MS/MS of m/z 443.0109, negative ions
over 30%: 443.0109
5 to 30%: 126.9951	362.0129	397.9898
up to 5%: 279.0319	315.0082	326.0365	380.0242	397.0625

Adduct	[M-H]-
Formula	C22H15Cl3N2O2
Fragments	397.9898 C21H11Cl3NO-; 380.0242 C21H12Cl2NO2-; 362.0129 C21H10Cl2NO-; 126.9951 C6H4ClO-
Groups	amide; phenol; nitrile; benzene ring; aryl chloride
Name	ZT-1a
Smiles	Cc1cc(C(C#N)c2ccc(Cl)cc2)c(Cl)cc1NC(=O)c1cc(Cl)ccc1O
Instrument	Orbitrap ID-X
Collision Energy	stepped or merged NCE 20/45/60
